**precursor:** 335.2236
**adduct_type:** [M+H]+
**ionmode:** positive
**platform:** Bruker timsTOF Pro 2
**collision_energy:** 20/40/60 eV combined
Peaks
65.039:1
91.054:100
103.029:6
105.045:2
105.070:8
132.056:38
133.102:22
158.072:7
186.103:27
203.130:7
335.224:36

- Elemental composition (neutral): C21H26N4
- Annotated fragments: 203.130 C11H15N4+; 186.103 C11H12N3+; 158.072 C9H8N3+; 133.102 C10H13+; 132.056 C7H6N3+; 105.070 C8H9+; 103.029 C6H3N2+; 91.054 C7H7+
- Which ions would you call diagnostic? 91.054 = benzyl/tropylium
- SMILES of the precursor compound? CC(NC1CCN(c2ccc(C#N)cn2)CC1)C(C)c1ccccc1
